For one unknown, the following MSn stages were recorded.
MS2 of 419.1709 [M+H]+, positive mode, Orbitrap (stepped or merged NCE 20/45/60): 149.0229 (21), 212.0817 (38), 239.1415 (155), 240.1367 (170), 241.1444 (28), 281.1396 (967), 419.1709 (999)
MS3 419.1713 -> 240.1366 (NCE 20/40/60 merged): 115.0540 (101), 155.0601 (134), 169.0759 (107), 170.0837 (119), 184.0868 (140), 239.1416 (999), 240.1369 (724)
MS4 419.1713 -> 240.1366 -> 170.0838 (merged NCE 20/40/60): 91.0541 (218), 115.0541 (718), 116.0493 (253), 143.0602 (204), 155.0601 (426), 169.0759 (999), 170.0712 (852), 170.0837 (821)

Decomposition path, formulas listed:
C23H23N4O4+ -(C9H7O4)-> C14H16N4+
Question: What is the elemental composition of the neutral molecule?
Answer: C23H22N4O4
Question: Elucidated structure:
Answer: O=C(COc1ccc2c(c1)OCO2)Nc1ccc(-c2ccc(N3CCCC3)nn2)cc1
